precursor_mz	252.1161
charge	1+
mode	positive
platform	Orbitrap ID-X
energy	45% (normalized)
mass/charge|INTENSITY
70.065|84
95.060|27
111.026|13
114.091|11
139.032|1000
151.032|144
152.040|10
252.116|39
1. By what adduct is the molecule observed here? [M+H]+
2. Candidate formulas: C11H19ClFNO2 (0.0 ppm), C10H19FNO3P (+0.7 ppm), C12H17N3OS (-1.6 ppm), C9H15F2N3O3 (+2.7 ppm), C14H18ClNO (+4.5 ppm)
3. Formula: C12H17N3OS
4. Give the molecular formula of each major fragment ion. 151.032 C7H7N2S+; 139.032 C6H7N2S+; 70.065 C4H8N+
5. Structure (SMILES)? Cc1nc2sccn2c1CNC1CCOCC1
